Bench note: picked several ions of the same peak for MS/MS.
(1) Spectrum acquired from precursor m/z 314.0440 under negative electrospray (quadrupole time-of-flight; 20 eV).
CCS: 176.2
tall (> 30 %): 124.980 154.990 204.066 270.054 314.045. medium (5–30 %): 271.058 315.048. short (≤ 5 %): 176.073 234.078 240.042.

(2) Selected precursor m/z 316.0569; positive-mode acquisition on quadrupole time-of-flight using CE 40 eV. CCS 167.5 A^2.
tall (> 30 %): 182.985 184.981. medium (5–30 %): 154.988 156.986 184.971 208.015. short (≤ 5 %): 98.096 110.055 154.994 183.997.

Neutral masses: 315.0513 from 314.0440 as [M-H]-; 315.0496 from 316.0569 as [M+H]+.
Q: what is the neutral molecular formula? C13H14ClNO6
Major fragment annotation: from the [M+H]+ precursor, 208.015 C10H7ClNO2+; 182.985 C8H4ClO3+; 154.988 C7H4ClO2+
Structure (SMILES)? COCCC(NC(=O)c1cc(Cl)c2c(c1)OCO2)C(=O)O
